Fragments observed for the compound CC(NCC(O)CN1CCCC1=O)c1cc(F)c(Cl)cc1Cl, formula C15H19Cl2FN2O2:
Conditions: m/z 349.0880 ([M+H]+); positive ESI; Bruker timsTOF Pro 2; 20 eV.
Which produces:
142.087:100[C7H12NO2+] 349.088:85[C15H20Cl2FN2O2+] 159.113:68[C7H15N2O2+] 190.983:14[C8H6Cl2F+] 141.103:12[C7H13N2O+] 331.077:4[C15H18Cl2FN2O+] 98.060:3[C5H8NO+] 246.025:3[C11H11Cl2FN+]
Collision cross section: 176.0
